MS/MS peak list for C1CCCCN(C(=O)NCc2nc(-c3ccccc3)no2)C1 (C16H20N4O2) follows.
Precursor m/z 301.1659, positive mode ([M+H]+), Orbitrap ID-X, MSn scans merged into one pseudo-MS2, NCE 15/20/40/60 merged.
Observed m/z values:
above 30% of base peak: 55.0541 126.0910. 5-30%: 83.0854 98.0963 301.1660. below 5%: 41.0386 53.0385 56.0131 183.1127.
